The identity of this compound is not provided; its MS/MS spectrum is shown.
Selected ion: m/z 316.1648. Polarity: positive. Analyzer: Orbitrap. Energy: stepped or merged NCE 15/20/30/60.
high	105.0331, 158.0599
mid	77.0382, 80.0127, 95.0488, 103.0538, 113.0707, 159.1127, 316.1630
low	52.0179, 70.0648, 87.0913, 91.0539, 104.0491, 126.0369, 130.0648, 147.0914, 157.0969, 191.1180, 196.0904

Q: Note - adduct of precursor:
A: [M+H]+
Q: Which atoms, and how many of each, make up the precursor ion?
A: C17H22N3O3+
Q: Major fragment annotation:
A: 159.1127 C7H15N2O2+, 158.0599 C10H8NO+, 113.0707 C5H9N2O+, 80.0127 C4H2NO+, 77.0382 C6H5+
Q: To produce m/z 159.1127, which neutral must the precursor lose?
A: C10H7NO
Q: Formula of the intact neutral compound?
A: C17H21N3O3
Q: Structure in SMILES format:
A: CCOC(=O)N1CCN(Cc2cnoc2-c2ccccc2)CC1
Q: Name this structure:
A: ETHYL 4-[(5-PHENYL-1,2-OXAZOL-4-YL)METHYL]PIPERAZINE-1-CARBOXYLATE
